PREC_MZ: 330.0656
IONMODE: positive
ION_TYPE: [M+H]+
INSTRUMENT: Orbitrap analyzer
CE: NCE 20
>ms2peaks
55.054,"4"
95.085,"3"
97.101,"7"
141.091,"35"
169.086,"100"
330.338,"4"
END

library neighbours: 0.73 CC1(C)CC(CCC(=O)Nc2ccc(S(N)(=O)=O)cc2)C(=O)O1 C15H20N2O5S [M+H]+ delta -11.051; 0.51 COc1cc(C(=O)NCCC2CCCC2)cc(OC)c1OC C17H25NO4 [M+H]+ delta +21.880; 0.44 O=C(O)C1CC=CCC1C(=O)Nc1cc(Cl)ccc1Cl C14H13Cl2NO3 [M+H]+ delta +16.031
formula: C15H17Cl2NO3
fragments: 169.086 C9H13O3+; 141.091 C8H13O2+; 97.101 C7H13+
groups: lactone, amide, benzene ring, aryl chloride
smiles: CC1CC(CC(C)C(=O)Nc2cc(Cl)ccc2Cl)C(=O)O1
